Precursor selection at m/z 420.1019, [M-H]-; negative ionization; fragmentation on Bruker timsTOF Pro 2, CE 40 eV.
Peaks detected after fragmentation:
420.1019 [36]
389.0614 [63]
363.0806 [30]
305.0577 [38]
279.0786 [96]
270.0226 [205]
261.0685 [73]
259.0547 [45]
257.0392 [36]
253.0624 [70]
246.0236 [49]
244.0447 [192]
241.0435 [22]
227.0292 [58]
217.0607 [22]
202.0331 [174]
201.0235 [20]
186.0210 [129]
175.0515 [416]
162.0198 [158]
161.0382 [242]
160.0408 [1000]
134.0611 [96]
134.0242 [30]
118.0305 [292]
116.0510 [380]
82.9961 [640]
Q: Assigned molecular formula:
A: C22H19N3O4S
Q: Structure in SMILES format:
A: CNC(=O)C1CN(C(=O)c2cccc(NC(=O)c3cccs3)c2)c2ccccc2O1
